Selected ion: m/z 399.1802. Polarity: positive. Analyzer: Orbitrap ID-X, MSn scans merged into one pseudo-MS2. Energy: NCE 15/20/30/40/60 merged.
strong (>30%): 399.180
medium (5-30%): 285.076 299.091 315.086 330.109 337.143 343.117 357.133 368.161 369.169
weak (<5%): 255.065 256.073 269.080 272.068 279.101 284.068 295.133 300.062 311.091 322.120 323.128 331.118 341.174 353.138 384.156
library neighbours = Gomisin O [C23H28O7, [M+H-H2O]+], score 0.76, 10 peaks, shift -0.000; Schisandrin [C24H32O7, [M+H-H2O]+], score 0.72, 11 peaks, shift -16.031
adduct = [M+H-H2O]+
neutral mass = 416.1835
formula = C23H28O7
fragments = 369.169 C22H25O5+, 368.161 C22H24O5+, 330.109 C18H18O6+
neutral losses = CH2O (formaldehyde) to 369.169
rdbe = 10
np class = Shikimates and Phenylpropanoids > Lignans
name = Besigomsin
smiles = COc1cc2c(c(OC)c1OC)-c1c(cc3c(c1OC)OCO3)CC(C)C(C)(O)C2
